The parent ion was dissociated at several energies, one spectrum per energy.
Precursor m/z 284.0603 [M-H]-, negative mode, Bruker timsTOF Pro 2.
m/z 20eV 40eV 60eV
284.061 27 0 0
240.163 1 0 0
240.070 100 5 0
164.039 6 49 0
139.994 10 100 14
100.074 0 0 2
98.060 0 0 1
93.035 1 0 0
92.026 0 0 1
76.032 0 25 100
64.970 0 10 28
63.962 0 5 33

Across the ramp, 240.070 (C11H14NO3S-) is the base peak at the low end and 76.032 (C6H4-) at the high end.
{"fragments": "240.070 C11H14NO3S-; 164.039 C5H10NO3S-; 139.994 C6H4O2S-; 76.032 C6H4-; 64.970 HO2S-; 63.962 O2S-", "formula": "C12H15NO5S", "smiles": "CC1COCCN1S(=O)(=O)c1ccc(C(=O)O)cc1"}
